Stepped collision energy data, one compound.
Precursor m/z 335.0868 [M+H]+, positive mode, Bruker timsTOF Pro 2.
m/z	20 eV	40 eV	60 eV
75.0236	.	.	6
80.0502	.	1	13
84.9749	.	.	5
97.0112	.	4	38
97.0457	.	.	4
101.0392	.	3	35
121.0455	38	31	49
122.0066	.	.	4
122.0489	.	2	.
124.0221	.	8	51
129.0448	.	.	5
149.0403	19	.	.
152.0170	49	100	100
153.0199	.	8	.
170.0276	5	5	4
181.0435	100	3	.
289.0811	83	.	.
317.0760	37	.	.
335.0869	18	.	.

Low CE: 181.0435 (C8H9N2OS+) most intense. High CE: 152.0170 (C7H6NOS+) most intense.
Which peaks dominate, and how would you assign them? 317.0760 C16H14FN2O2S+, 289.0811 C15H14FN2OS+, 181.0435 C8H9N2OS+, 152.0170 C7H6NOS+, 149.0403 C9H6FO+, 121.0455 C8H6F+. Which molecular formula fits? C16H15FN2O3S. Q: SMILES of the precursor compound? O=C(NCC(C(=O)O)c1ccc(F)cc1)c1csc(C2CC2)n1.
